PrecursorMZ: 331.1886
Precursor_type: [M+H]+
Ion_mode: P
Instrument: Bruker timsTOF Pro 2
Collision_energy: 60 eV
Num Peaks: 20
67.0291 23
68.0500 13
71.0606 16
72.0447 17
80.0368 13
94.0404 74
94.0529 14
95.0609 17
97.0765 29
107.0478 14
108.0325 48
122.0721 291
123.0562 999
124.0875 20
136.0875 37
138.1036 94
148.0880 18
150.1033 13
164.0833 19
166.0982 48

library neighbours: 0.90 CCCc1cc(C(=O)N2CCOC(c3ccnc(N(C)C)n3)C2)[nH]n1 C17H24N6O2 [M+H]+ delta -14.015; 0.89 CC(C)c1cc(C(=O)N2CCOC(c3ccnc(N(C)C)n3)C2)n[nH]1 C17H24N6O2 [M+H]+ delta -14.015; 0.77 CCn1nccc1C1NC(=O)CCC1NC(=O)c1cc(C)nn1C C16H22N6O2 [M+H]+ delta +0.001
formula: C16H22N6O2
fragments: 166.0982 C8H12N3O+, 138.1036 C7H12N3+, 136.0875 C7H10N3+, 123.0562 C6H7N2O+, 122.0721 C6H8N3+, 94.0404 C4H4N3+
smiles: CCc1cc(C(=O)N2CCOC(c3ccnc(N(C)C)n3)C2)[nH]n1
name: 4-[4-(3-ethyl-1H-pyrazole-5-carbonyl)morpholin-2-yl]-N,N-dimethylpyrimidin-2-amine
